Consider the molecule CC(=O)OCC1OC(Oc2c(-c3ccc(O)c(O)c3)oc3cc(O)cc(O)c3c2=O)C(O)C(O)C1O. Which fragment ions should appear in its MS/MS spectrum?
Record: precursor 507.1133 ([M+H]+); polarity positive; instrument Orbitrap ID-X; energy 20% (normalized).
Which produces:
peak 303.051 I=100
peak 187.060 I=15
peak 127.039 I=7
peak 109.028 I=5
peak 299.056 I=3
peak 145.050 I=2
